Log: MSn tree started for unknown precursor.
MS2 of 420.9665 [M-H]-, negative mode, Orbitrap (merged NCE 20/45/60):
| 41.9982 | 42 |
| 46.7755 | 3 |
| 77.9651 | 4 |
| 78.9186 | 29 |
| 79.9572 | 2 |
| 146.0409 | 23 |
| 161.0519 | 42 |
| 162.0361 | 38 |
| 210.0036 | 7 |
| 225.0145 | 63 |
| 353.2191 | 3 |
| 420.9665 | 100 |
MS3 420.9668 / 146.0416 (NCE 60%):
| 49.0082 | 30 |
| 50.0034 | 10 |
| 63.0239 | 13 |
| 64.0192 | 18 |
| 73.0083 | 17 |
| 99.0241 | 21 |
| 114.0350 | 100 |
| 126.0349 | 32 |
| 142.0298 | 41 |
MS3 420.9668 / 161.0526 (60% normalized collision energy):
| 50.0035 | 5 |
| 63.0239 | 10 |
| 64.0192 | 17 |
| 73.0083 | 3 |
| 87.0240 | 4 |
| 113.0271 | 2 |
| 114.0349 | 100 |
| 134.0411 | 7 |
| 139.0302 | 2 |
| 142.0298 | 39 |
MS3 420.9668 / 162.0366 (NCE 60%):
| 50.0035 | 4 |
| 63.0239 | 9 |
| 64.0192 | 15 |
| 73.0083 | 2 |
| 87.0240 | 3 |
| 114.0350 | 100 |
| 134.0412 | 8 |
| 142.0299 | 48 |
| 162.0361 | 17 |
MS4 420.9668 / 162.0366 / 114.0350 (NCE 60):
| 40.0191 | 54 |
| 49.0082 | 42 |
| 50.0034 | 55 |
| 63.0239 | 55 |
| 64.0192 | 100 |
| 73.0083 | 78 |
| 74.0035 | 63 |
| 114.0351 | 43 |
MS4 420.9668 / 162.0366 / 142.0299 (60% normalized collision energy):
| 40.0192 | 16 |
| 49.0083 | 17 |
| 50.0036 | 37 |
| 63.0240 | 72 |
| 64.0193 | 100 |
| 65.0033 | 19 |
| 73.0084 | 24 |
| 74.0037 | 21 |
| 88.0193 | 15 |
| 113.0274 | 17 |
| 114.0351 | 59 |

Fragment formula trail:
C17H11BrFN2O3S-, minus C8H6BrNO3S gives C9H5FN-
{"formula": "C17H12BrFN2O3S", "smiles": "O=C(Cc1ccc(Br)cc1)NS(=O)(=O)c1ccc(F)c2ncccc12"}
